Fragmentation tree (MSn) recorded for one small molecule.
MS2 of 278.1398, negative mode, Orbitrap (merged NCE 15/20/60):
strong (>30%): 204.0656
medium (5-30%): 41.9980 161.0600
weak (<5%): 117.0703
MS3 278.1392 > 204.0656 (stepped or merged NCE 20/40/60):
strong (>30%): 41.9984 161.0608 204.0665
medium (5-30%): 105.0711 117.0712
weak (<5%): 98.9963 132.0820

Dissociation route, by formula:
C15H20NO4- -(C4H10O)-> C11H10NO3-
{"adduct": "[M-H]-", "formula": "C15H21NO4", "smiles": "Cc1ccc(CC(NC(=O)OC(C)(C)C)C(=O)O)cc1"}
